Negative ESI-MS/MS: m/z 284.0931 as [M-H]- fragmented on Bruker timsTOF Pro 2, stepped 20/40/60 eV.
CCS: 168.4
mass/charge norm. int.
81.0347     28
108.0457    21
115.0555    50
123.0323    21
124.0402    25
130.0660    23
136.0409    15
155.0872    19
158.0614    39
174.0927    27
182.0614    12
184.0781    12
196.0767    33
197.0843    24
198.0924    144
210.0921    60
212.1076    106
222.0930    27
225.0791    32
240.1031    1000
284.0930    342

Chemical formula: C16H15NO4
Major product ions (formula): 240.1031 C15H14NO2-, 225.0791 C14H11NO2-, 212.1076 C14H14NO-, 210.0921 C14H12NO-, 198.0924 C13H12NO-, 196.0767 C13H10NO-, 158.0614 C10H8NO-, 115.0555 C9H7-
What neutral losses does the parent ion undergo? CO2 (carbon dioxide) to 240.1031
Assigned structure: Cc1occc1C(=O)N1Cc2ccccc2CC1C(=O)O
Q: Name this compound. 2-(2-methylfuran-3-carbonyl)-1,2,3,4-tetrahydroisoquinoline-3-carboxylic acid
